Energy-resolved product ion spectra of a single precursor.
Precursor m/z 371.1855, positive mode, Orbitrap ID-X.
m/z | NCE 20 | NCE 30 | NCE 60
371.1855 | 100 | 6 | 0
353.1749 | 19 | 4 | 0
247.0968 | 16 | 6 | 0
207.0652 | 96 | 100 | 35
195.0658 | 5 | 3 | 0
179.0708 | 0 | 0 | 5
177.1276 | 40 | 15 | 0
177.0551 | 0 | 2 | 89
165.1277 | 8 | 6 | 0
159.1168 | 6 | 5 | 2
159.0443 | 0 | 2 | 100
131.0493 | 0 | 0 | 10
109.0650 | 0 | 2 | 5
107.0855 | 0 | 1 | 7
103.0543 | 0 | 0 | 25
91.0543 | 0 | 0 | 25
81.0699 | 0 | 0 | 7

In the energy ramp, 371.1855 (C22H27O5+) starts as the base peak and 159.0443 (C10H7O2+) ends as it.
Adduct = [M+H-H2O]+
Formula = C22H28O6
Class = Lipids and lipid-like molecules > Prenol lipids > Terpene lactones
Smiles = C1(=O)OCc2c(C)c(OC)c(CC=C(C)CCC=C(C)CCC(=O)O)c(O)c21
Name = Mycophenolic acid IV
